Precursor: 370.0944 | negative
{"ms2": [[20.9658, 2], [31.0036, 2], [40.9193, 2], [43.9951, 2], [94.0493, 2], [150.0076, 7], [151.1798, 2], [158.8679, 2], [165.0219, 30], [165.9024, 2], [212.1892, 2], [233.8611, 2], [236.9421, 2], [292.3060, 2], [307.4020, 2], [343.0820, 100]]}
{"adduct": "[M-H]-", "formula": "C17H17ClF3N3O", "precursor_ion": "C17H16ClF3N3O-", "neutral_losses": "CHN (hydrogen cyanide) to 343.0820", "rdbe": "9", "smiles": "O=C(Nc1cnn(-c2ccccc2Cl)c1)C1CCC(C(F)(F)F)CC1", "instrument": "Bruker timsTOF Pro 2", "collision_energy": "40 eV", "ccs": "198.6"}
